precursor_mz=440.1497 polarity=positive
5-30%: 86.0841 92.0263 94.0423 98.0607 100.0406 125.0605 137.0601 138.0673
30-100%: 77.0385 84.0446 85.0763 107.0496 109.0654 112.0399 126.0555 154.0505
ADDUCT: [M+H]+
NEUTRAL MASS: 439.1413
CANDIDATE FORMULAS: C19H25N3O7S (+2.5 ppm), C12H32Cl2N7O2PS (-6.5 ppm), C12H30N3O10PS (+7.9 ppm), C14H29Cl2F2N5O2S (+8.5 ppm), C15H21N9O5S (+8.6 ppm); 219 CHNOPSFCl formulas within 10 ppm
FORMULA: C19H25N3O7S
FRAGMENTS: 154.0505 C7H8NO3+; 126.0555 C6H8NO2+; 112.0399 C5H6NO2+; 85.0763 C4H9N2+; 77.0385 C6H5+
SMILES: COc1ccc(OC)c(S(=O)(=O)N2CCN(C(=O)CCN3C(=O)CCC3=O)CC2)c1
INSTRUMENT: Bruker timsTOF Pro 2
COLLISION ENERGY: 60 eV
CCS: 193.6
